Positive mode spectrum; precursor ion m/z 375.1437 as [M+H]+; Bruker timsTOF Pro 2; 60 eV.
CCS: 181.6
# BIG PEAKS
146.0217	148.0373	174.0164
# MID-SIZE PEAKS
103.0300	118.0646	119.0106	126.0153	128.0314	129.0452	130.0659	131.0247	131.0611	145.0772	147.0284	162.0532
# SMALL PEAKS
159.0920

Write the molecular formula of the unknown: C19H17F3N4O. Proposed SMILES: c1nccc(C(=O)N2CCCN(c3ccccc3C#N)CC2)c1C(F)(F)F. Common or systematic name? 2-{4-[3-(trifluoromethyl)pyridine-4-carbonyl]-1,4-diazepan-1-yl}benzonitrile.
